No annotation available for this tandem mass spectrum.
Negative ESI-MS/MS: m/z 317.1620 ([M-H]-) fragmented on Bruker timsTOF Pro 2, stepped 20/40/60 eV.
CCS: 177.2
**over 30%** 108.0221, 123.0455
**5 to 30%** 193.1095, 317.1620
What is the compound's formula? C16H22N4O3
Annotation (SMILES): COc1ccc(OCCN2CCCCC2c2nc(=O)[nH][nH]2)cc1
